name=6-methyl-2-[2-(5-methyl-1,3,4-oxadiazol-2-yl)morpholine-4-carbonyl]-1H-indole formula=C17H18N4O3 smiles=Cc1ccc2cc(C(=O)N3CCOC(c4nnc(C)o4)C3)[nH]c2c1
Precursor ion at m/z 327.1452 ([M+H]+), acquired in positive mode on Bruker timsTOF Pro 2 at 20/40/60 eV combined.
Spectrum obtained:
77.039; 2 <C6H5+> | 103.055; 30 | 130.066; 18 <C9H8N+> | 158.061; 100 <C10H8NO+> | 168.078; 2 <C7H10N3O2+> | 170.093; 3 <C7H12N3O2+> | 327.145; 2 <C17H19N4O3+>
Collision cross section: 177.6
